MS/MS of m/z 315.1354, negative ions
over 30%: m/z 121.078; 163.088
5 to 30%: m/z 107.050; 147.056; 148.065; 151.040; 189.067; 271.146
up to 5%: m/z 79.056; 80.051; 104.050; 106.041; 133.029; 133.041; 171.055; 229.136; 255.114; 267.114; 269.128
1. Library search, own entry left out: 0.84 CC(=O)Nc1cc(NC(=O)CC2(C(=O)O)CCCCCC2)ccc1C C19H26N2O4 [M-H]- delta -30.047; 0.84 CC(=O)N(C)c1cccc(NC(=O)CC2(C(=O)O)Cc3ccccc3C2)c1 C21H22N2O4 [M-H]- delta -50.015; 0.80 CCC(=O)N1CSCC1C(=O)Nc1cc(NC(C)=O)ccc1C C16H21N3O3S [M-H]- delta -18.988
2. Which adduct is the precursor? [M-H]-
3. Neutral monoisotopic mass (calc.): 316.1423
4. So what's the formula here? C17H20N2O4
5. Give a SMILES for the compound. CC(=O)Nc1cc(NC(=O)C2CC=CCC2C(=O)O)ccc1C
6. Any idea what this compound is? 6-[(3-acetamido-4-methylphenyl)carbamoyl]cyclohex-3-ene-1-carboxylic acid
7. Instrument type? Bruker timsTOF Pro 2
8. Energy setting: 40 eV
9. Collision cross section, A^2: 180.9
